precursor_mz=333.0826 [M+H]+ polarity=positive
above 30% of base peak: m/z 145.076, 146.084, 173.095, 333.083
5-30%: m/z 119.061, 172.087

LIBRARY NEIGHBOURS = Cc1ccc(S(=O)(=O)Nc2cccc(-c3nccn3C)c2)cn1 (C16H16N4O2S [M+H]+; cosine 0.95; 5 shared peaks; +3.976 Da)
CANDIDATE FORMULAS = C15H10F6N2 (+1.5 ppm), C13H16O10 (+2.9 ppm), C15H13FN4O2S (+3.0 ppm), C17H11F3N2O2 (-5.8 ppm); 88 CHNOPSFCl formulas within 10 ppm
FORMULA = C15H13FN4O2S
FRAGMENTS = 172.087 C10H10N3+; 145.076 C9H9N2+
SMILES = n1(C)ccnc1-c1cccc(NS(=O)(=O)c2cncc(F)c2)c1
NAME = 5-fluoro-N-[3-(1-methyl-1H-imidazol-2-yl)phenyl]pyridine-3-sulfonamide
INSTRUMENT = Bruker timsTOF Pro 2
COLLISION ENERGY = 20/40/60 eV combined
CCS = 174.2
